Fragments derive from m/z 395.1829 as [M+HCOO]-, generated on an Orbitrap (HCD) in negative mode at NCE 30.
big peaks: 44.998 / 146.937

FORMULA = C19H22N6O
